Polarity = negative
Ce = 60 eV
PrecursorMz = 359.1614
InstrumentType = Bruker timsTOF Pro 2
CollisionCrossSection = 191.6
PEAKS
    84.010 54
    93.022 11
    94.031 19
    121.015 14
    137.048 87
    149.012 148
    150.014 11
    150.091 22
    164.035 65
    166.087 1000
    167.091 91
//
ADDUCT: [M-H]-
FORMULA: C19H24N2O5
SMILES: COc1cc(NC(=O)CN2C(=O)CC3(CCCCC3)C2=O)cc(OC)c1
